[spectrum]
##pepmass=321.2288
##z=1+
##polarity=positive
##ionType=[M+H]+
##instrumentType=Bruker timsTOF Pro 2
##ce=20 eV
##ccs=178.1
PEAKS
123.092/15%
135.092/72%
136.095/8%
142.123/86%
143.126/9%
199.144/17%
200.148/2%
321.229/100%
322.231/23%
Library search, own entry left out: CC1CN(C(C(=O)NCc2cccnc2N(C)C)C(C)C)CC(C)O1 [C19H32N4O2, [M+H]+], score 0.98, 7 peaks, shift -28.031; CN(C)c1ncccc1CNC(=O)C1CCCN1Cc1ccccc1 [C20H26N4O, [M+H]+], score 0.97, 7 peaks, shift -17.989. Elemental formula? C17H28N4O2. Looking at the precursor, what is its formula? C17H29N4O2+. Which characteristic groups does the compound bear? amide; tertiary amine; pyridine; morpholine. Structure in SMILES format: CCCCN1CCOCC1C(=O)NCc1cccnc1N(C)C.
